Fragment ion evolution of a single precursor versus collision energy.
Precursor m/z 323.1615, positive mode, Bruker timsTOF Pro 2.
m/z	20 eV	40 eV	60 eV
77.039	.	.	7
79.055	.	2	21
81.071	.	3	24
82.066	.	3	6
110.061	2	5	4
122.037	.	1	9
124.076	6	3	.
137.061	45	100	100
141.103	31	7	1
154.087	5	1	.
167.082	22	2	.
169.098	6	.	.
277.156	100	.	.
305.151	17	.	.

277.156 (C15H21N2O3+) rules the low-energy spectrum, and 137.061 (C8H9O2+) rules the high-energy one.
PRECURSOR_TYPE: [M+H]+
Base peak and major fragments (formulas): 305.151 C16H21N2O4+, 277.156 C15H21N2O3+, 167.082 C8H11N2O2+, 141.103 C7H13N2O+, 137.061 C8H9O2+, 81.071 C6H9+, 79.055 C6H7+
So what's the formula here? C16H22N2O5
Structure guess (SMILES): CCc1oc(C(=O)N2CC(C(=O)NC)CCC2C(=O)O)cc1C
Which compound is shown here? (2S,5S)-1-(5-ethyl-4-methylfuran-2-carbonyl)-5-(methylcarbamoyl)piperidine-2-carboxylic acid
